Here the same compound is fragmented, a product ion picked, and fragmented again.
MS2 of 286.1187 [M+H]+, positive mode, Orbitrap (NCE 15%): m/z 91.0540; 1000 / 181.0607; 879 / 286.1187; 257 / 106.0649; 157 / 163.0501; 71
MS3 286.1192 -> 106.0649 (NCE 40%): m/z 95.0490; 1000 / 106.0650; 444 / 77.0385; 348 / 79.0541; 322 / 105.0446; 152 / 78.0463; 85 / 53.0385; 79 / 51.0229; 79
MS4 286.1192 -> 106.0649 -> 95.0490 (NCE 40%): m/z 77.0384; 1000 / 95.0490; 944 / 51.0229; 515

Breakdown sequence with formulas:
C15H16N3O3+ -(C8H8N2O3)-> C7H8N+
Question: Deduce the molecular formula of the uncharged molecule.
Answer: C15H15N3O3
Question: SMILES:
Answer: O=C(NOCc1ccccc1)c1cnc(C2CC2)[nH]c1=O
Question: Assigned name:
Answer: N-(benzyloxy)-2-cyclopropyl-6-oxo-1,6-dihydropyrimidine-5-carboxamide
